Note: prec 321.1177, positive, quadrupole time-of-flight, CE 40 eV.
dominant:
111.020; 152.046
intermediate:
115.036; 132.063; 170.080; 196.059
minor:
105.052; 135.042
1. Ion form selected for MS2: [M+H]+
2. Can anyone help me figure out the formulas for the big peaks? 196.059 C7H9F3NO2+; 170.080 C6H11F3NO+; 135.042 C6H6F3+; 132.063 C6H8F2N+; 115.036 C6H5F2+
3. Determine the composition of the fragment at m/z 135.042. C6H6F3+
4. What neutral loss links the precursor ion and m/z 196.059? C5H7N3O
5. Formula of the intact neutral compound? C12H15F3N4O3
6. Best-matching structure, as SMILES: COc1cc(NC(=O)N2CCC(O)(C(F)(F)F)CC2)ncn1
